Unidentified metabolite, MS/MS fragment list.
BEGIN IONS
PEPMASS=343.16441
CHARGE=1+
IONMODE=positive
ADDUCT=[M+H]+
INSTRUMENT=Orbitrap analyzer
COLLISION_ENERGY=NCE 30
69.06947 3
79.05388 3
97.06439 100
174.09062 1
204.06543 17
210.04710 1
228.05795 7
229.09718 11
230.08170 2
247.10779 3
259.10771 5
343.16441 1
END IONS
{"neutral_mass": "342.1580", "formula": "C19H22N2O4", "groups": "amide; benzene ring; morpholine", "name": "4-(5-methyl-2-phenyl-1,3-oxazole-4-carbonyl)-1,8-dioxa-4-azaspiro[5.5]undecane", "smiles": "Cc1oc(-c2ccccc2)nc1C(=O)N1CCOC2(CCCOC2)C1"}
